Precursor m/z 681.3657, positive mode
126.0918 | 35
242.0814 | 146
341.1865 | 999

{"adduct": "[2M+H]+", "formula": "C20H24N2O3", "fragments": "341.1865 C20H25N2O3+, 242.0814 C14H12NO3+, 126.0918 C7H12NO+", "groups": "amide, benzene ring, piperidine, furan", "smiles": "Cc1cc(C(=O)N2CCCC(C)C2)ccc1NC(=O)c1occc1C", "instrument": "Bruker timsTOF Pro 2", "collision_energy": "20/40/60 eV combined", "ccs": "264.9"}
